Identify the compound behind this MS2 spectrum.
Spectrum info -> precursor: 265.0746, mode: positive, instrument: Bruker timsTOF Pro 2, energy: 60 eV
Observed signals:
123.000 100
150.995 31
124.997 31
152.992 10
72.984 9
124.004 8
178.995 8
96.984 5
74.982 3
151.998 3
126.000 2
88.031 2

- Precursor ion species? [M+H]+
- Provide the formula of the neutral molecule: C13H13ClN2O2
- What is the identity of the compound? 1-(7-chloro-1-benzofuran-4-carbonyl)pyrrolidin-3-amine
- Best-matching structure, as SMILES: NC1CCN(C(=O)c2ccc(Cl)c3occc23)C1
